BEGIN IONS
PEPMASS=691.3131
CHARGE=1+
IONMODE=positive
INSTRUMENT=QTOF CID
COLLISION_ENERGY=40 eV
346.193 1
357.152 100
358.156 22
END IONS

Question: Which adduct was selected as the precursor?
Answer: [2M+Na]+
Question: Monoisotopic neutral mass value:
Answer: 334.1617
Question: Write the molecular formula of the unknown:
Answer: C14H21F3N4O2
